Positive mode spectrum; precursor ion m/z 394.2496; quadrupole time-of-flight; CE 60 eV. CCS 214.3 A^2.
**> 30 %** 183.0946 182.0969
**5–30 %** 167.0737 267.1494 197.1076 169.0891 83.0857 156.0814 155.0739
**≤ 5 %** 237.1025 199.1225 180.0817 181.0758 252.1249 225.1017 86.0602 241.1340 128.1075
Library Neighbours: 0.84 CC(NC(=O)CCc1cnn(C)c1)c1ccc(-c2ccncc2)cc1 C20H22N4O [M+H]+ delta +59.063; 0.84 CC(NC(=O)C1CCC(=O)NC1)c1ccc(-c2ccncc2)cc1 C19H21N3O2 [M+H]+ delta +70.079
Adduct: [M+H]+
Neutral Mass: 393.2416
Formula: C24H31N3O2
Smiles: CC(CC(=O)NC(C)c1ccc(-c2ccncc2)cc1)NC(=O)C1CCCCC1
